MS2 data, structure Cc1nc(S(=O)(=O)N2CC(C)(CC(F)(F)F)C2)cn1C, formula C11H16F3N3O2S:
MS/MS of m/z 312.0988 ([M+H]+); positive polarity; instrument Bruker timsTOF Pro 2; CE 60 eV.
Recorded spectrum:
# major [above 30% of base peak]
74.0068	95.0610
# moderate [5-30%]
80.0375	91.0358	101.0178	112.0568	115.0330	159.0232
# minor [below 5%]
68.0493	90.0008	132.0621
Ion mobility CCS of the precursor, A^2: 164.0
